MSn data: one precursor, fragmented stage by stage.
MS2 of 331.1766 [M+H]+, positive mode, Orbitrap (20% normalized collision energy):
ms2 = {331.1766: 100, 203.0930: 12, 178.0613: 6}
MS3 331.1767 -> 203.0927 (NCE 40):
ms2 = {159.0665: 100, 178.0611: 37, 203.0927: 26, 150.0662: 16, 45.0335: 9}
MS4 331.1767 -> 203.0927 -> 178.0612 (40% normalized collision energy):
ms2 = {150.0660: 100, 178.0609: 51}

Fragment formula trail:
C17H23N4O3+ -(C7H12O2)-> C10H11N4O+
{"formula": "C17H22N4O3", "smiles": "Cn1cnc2c(C(=O)N3CCOCC4(CCOCC4)C3)ccnc21"}
